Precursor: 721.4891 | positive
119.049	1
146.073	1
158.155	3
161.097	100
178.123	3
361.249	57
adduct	[2M+H]+
formula	C21H32N2O3
groups	methoxy; urea; benzene ring
smiles	COc1ccc(C(NC(=O)NC2CCC(OC(C)C)CC2)C2CC2)cc1
instrument	Bruker timsTOF Pro 2
collision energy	20/40/60 eV combined
ccs	287.9
